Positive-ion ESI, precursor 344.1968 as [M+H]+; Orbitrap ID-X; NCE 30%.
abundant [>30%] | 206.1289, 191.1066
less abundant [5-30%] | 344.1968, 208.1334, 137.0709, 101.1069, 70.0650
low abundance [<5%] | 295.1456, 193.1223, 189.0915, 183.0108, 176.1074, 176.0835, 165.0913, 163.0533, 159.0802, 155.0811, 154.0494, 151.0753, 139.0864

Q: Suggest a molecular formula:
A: C19H25N3O3
Q: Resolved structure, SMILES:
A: COc1ccc(C2CCCN2Cc2n[nH]c3c2COCC3)c(OC)c1
